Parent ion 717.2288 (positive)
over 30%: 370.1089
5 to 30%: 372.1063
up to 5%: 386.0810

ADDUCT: [2M+Na]+
FORMULA: C18H21NO4S
INSTRUMENT: Bruker timsTOF Pro 2
COLLISION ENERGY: 20 eV
CCS: 262.0
